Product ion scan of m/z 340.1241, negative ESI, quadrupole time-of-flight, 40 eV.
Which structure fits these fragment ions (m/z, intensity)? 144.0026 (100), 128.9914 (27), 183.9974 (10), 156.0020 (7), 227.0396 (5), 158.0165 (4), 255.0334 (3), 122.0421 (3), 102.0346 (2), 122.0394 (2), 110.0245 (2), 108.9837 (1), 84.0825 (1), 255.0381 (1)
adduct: [M-H]-
formula: C16H21ClFN3O2
smiles: CC(NC(=O)CNc1ccc(Cl)c(F)c1)C(=O)N1CCCCC1
